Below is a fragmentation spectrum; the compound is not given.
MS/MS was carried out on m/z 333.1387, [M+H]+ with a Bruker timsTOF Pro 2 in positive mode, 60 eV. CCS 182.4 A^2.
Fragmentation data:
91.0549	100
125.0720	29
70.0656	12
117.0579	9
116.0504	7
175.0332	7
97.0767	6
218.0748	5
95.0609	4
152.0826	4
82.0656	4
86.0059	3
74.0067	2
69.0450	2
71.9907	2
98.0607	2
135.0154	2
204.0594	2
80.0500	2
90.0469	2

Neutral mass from [M+H]+: 333.1387 - 1.0073 = 332.1314 Da.
Of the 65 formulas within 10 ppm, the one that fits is C16H20N4O2S (+2.2 ppm, RDBE 9).
Subformula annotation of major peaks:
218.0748 C11H12N3S+, loss of C5H9NO2
175.0332 C9H7N2S+, loss of C7H14N2O2
125.0720 C6H9N2O+, loss of C10H12N2OS
97.0767 C5H9N2+, loss of C11H12N2O2S
95.0609 C5H7N2+, loss of C11H14N2O2S
91.0549 C7H7+, loss of C9H14N4O2S; benzyl/tropylium
70.0656 C4H8N+, loss of C12H13N3O2S
For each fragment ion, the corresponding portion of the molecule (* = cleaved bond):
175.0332 *c1nnc(Cc2ccccc2)s1
125.0720 *CCN1CCN(*)CC1=O
91.0549 *Cc1ccccc1
Assigned: 4-(5-benzyl-1,3,4-thiadiazol-2-yl)-1-(2-methoxyethyl)piperazin-2-one / C16H20N4O2S / COCCN1CCN(c2nnc(Cc3ccccc3)s2)CC1=O
